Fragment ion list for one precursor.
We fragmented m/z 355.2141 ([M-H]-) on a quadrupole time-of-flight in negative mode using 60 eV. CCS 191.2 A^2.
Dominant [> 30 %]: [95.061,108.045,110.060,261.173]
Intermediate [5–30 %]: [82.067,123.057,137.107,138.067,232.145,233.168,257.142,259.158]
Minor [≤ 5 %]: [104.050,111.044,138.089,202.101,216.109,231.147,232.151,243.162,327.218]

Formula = C20H28N4O2
Smiles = Cc1[nH]nc(C(=O)N2CC3CCC2C(CNC(=O)C24CC(C2)C4)C3)c1C
